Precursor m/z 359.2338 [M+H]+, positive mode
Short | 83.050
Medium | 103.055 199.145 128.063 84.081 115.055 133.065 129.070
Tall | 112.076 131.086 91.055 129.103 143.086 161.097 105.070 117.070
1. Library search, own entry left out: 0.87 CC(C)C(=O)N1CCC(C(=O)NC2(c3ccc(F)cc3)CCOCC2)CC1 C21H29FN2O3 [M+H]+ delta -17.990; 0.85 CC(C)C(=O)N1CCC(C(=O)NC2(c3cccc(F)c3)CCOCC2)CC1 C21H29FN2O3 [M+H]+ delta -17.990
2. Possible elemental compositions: C14H30N8OS (+0.5 ppm), C21H30N2O3 (+2.5 ppm), C11H31FN8O2S (-2.6 ppm), C11H28F2N8O3 (+3.6 ppm), C18H34ClF3O (+4.2 ppm); 29 CHNOPSFCl formulas within 10 ppm
3. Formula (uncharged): C21H30N2O3
4. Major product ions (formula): 131.086 C10H11+, 112.076 C6H10NO+, 91.055 C7H7+
5. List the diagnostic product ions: 84.081 = tetrahydropyridinium (piperidine type)
6. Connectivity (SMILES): CC(C)C(=O)N1CCC(C(=O)NC2(c3ccccc3)CCOCC2)CC1
7. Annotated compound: 1-(2-methylpropanoyl)-N-(4-phenyloxan-4-yl)piperidine-4-carboxamide
8. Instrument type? Bruker timsTOF Pro 2
9. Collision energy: 40 eV
10. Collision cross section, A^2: 183.3
